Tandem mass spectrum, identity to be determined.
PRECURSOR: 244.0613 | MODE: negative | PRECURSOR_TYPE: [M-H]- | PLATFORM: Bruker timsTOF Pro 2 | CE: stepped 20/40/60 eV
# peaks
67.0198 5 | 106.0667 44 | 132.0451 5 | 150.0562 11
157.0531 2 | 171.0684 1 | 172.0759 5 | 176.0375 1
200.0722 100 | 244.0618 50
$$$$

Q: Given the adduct [M-H]-, what is the neutral mass? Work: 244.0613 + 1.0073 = 245.0686 Da.
My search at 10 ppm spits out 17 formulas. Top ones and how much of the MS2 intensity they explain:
C13H11NO4 -0.9 ppm, 96%
C5H13ClFN5O3 -2.1 ppm, 95%
C8H12ClN5O2 +2.5 ppm, 93%
C6H17ClN3O3P -4.2 ppm, 94%
C10H12FNO5 -5.6 ppm, 95%
C10H12FNO5 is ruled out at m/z 172.0759, a fragment that C13H11NO4 explains as C11H10NO-.
The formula C13H11NO4 best accounts for the observed fragments, at -0.9 ppm and RDBE 9.
Peak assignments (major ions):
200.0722 C12H10NO2-, loss of carbon dioxide (CO2)
172.0759 C11H10NO-, loss of C2O3
150.0562 C8H8NO2-, loss of C5H2O2
132.0451 C8H6NO-, loss of C5H4O3
106.0667 C7H8N-, loss of C6H2O4
67.0198 C4H3O-, loss of C9H7NO3
Possible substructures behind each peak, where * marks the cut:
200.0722 *c1ccc(NC(=O)c2ccoc2)cc1C
150.0562 *Nc1ccc(C(=O)O)c(C)c1
106.0667 *Nc1ccc(*)c(C)c1
67.0198 *c1ccoc1
Final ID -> Cc1cc(NC(=O)c2ccoc2)ccc1C(=O)O | C13H11NO4
